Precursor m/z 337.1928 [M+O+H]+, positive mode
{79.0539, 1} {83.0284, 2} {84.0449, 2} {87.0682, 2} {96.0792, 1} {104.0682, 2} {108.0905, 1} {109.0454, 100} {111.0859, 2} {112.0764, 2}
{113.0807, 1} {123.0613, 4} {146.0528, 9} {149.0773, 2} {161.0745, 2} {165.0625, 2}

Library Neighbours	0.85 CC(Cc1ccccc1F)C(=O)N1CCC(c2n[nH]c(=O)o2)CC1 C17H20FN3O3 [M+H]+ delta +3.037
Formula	C18H25FN2O2
Precursor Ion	C18H26FN2O3+
Fragments	146.0528 C10H7F+; 123.0613 C8H8F+; 109.0454 C7H6F+
Diagnostic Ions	109.0454 = fluorobenzyl
Smiles	CC(CC(=O)N1CC(N2CCC(O)C2)C1)Cc1cccc(F)c1
Name	4-(3-fluorophenyl)-1-{3-[(3R)-3-hydroxypyrrolidin-1-yl]azetidin-1-yl}-3-methylbutan-1-one
Instrument	Bruker timsTOF Pro 2
Collision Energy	60 eV
Ccs	175.9
